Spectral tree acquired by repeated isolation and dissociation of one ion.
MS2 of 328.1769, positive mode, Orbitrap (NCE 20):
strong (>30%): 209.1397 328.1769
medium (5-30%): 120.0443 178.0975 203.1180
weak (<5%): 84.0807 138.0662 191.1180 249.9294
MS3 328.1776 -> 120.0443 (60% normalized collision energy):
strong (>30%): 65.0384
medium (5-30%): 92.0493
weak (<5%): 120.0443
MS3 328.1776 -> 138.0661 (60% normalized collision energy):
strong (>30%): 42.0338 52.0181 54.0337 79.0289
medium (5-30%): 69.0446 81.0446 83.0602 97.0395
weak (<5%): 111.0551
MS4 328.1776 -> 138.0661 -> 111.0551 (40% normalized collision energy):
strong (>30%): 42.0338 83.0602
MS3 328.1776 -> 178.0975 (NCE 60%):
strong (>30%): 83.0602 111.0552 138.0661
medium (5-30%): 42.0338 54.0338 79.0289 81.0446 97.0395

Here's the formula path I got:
C17H22N5O2+ -(C10H16N4O)-> C7H6NO+
C17H22N5O2+ -(C11H14N2O)-> C6H8N3O+ -(CHN)-> C5H7N2O+
C17H22N5O2+ -(C8H10N2O)-> C9H12N3O+
{"adduct": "[M+H]+", "formula": "C17H21N5O2", "smiles": "C(=O)(Cc1cccnc1)N(C)C1CCN(c2nccnc2OC)C1"}
